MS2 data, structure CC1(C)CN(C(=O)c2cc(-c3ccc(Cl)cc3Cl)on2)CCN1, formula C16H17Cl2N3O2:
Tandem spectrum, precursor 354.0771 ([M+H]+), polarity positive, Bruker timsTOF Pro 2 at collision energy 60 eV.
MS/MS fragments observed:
high [above 30% of base peak]: 172.9560, 176.0137, 183.9719 [C8H4Cl2N+], 239.9616 [C10H4Cl2NO2+] | mid [5-30%]: 144.9610 [C6H3Cl2+], 156.9612, 158.9760, 238.9774 [C10H5Cl2N2O+]
